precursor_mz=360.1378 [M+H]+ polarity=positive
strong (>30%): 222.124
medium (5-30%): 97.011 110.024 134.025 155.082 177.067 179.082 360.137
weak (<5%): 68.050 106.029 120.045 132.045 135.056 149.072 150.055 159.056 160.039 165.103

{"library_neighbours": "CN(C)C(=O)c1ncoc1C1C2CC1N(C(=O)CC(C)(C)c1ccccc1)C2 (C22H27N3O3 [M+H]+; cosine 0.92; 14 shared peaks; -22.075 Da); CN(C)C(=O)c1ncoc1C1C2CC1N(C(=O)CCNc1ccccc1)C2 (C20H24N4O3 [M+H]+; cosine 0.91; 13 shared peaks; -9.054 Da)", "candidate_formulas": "C18H21N3O3S (+0.4 ppm), C13H24F2NO6P (-1.1 ppm), C15H28ClF2NS2 (-4.0 ppm), C11H22FN3O9 (-9.7 ppm); 78 CHNOPSFCl formulas within 10 ppm", "formula": "C18H21N3O3S", "precursor_ion": "C18H22N3O3S+", "fragments": "222.124 C11H16N3O2+; 179.082 C9H11N2O2+; 177.067 C9H9N2O2+; 155.082 C7H11N2O2+; 110.024 C5H4NO2+", "groups": "amide; pyrrolidine; thiophene", "smiles": "N1(C(=O)CCc2ccsc2)CC2CC1C2c1ocnc1C(=O)N(C)C", "instrument": "Bruker timsTOF Pro 2", "collision_energy": "20/40/60 eV combined", "ccs": "176.0"}
